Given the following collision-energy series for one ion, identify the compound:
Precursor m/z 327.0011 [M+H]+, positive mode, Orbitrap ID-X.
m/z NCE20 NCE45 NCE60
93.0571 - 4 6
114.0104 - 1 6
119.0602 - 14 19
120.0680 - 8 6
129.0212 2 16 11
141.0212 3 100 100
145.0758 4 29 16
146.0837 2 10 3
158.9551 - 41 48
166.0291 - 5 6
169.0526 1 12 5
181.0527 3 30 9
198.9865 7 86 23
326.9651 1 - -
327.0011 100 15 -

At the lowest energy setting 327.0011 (C12H13BrClN4+) is the base peak; at the highest, 141.0212 (C6H6ClN2+) is.
FRAGMENTS	198.9865 C7H8BrN2+; 181.0527 C9H10ClN2+; 169.0526 C8H10ClN2+; 158.9551 C4H4BrN2+; 146.0837 C9H10N2+; 145.0758 C9H9N2+; 141.0212 C6H6ClN2+; 129.0212 C5H6ClN2+
FORMULA	C12H12BrClN4
SMILES	Clc1cnccc1N1CC(Cn2cc(Br)cn2)C1
